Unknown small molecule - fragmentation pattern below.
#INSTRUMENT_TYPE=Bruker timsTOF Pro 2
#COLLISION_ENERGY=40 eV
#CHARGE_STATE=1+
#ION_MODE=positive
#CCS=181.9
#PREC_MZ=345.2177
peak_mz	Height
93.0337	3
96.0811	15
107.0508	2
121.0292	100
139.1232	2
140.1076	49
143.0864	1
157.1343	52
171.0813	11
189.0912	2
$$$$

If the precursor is [M+H]+, then M = 345.2177 - 1.0073 = 344.2104 Da.
With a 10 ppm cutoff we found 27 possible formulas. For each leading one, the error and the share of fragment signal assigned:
C13H28N8OS -0.7 ppm, 95%
C20H28N2O3 +1.3 ppm, 99%
C15H29ClN6O +3.7 ppm, 95%
C14H29N6O2P +4.2 ppm, 95%
C13H25FN8O2 +5.7 ppm, 94%
Preferred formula C20H28N2O3 -- +1.3 ppm, RDBE 8, strongest fragment support.
Going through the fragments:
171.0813 C12H11O+, loss of C8H18N2O2
157.1343 C8H17N2O+, loss of C12H12O2
140.1076 C8H14NO+, loss of C12H15NO2
121.0292 C7H5O2+, loss of C13H24N2O
96.0811 C6H10N+, loss of C14H19NO3
93.0337 C6H5O+, loss of C14H24N2O2
Substructure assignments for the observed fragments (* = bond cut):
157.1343 *N1CCCC(CCC(N)=O)C1
121.0292 *Oc1ccccc1C(*)=O
96.0811 *CC1CCCN(*)C1
93.0337 *Oc1ccccc1*
The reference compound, NC(=O)CCC1CCCN(C(=O)c2ccccc2OC2CCCC2)C1, has the formula C20H28N2O3.
